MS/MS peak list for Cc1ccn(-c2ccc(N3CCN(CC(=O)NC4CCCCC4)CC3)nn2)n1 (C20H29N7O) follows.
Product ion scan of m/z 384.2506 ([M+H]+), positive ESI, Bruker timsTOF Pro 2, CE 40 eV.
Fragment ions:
-----
  m_z=82.065 | int=3 | assignment=C5H8N+
  m_z=176.094 | int=9 | assignment=C8H10N5+
  m_z=200.095 | int=4 | assignment=C10H10N5+
  m_z=202.110 | int=100 | assignment=C10H12N5+
  m_z=228.125 | int=25 | assignment=C12H14N5+
  m_z=257.152 | int=16 | assignment=C13H17N6+
-----
